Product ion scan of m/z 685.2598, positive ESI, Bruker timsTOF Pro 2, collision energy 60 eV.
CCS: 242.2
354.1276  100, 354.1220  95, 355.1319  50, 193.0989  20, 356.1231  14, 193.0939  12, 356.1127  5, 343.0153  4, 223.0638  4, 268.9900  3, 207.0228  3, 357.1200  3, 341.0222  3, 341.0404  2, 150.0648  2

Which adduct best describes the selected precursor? [2M+Na]+. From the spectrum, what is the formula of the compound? C17H21N3O2S. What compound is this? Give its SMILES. O=C(CCN1CC(c2nc3ccccc3s2)C1)N1CCOCC1. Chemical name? 3-[3-(1,3-benzothiazol-2-yl)azetidin-1-yl]-1-(morpholin-4-yl)propan-1-one.
